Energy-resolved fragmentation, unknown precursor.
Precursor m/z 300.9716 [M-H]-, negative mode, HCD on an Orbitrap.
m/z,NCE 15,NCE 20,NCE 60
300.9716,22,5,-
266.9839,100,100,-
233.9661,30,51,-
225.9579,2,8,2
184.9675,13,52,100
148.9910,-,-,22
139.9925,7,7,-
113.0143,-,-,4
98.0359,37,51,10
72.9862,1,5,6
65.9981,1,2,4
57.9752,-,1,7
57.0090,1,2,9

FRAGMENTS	233.9661 C7H6Cl2N3S-, 98.0359 C3H4N3O-
FORMULA	C10H8Cl2N4OS
SMILES	N#CCC(=O)NNC(=S)Nc1ccc(Cl)c(Cl)c1
NAME	iKIX1
